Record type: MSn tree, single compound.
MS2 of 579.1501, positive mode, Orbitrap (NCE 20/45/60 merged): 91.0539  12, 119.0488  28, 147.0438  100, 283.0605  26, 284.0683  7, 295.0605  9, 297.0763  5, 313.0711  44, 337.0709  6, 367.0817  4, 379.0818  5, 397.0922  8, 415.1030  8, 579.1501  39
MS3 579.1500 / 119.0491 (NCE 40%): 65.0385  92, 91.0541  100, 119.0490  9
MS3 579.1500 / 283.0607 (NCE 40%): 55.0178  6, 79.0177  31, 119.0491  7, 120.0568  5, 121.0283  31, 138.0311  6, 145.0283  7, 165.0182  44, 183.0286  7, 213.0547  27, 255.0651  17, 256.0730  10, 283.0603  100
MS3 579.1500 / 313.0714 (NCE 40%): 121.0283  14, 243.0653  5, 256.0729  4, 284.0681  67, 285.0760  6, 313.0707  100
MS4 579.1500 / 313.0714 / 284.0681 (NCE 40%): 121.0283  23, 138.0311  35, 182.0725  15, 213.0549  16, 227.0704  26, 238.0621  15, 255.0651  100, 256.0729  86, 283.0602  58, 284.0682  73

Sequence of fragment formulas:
C30H27O12+, minus C22H20O11 gives C8H7O+
C30H27O12+, minus C14H16O7 gives C16H11O5+
C30H27O12+, minus C13H14O6 gives C17H13O6+, minus CHO gives C16H12O5+
What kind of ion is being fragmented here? [M+H]+
Molecular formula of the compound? C30H26O12
Which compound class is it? Phenylpropanoids and polyketides > Flavonoids
To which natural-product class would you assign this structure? Shikimates and Phenylpropanoids > Flavonoids
So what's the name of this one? Vitexin 2''-O-p-coumarate
Enter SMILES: O=C(C=Cc1ccc(O)cc1)OC1C(c2c(O)cc(O)c3c(=O)cc(-c4ccc(O)cc4)oc23)OC(CO)C(O)C1O
Producing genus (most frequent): Trigonella
